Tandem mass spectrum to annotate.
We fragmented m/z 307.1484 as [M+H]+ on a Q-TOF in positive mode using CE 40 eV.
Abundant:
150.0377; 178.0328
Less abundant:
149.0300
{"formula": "C16H22N2O2S", "smiles": "Cn1c(=O)sc2cc(CN3CCC(C)(CO)CC3)ccc21"}
